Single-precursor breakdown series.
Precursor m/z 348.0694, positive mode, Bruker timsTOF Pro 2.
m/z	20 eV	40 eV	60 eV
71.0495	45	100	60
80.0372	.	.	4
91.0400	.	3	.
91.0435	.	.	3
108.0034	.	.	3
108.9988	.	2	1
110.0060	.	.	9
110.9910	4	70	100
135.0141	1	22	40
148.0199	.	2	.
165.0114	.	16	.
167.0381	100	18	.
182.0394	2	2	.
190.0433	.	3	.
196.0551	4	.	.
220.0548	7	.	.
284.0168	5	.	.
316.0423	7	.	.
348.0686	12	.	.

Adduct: [M+H]+
Formula: C12H17N3O5S2
Smiles: COCC(CS(=O)(=O)NCc1noc(-c2cccs2)n1)OC
